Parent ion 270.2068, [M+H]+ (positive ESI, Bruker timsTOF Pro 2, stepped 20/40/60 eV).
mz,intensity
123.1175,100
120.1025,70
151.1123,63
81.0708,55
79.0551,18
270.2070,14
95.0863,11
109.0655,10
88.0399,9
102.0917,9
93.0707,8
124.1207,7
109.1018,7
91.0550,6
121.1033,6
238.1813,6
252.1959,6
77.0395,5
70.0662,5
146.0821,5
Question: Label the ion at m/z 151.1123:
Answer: C10H15O+
Question: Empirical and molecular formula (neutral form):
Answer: C15H27NO3
Question: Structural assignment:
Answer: COCC(O)CN(C)C(=O)C1C(C=C(C)C)C1(C)C
